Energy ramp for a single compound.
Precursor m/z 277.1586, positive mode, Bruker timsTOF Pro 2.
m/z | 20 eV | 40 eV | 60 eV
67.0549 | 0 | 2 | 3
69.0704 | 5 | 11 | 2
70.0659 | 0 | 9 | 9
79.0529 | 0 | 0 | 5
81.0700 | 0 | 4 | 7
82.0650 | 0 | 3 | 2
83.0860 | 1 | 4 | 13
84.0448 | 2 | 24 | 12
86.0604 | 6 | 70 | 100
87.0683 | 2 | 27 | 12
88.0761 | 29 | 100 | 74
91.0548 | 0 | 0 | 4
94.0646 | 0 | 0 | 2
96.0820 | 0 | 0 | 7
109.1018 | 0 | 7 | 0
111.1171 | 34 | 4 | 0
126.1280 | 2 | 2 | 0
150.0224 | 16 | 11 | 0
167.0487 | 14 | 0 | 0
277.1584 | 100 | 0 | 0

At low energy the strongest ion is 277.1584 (C12H25N2O3S+), but at high energy 86.0604 (C4H8NO+) outgrows it.
adduct: [M+H]+
formula: C12H24N2O3S
smiles: O=S(=O)(NCCC1CCCCC1)N1CCOCC1
name: N-(2-cyclohexylethyl)morpholine-4-sulfonamide
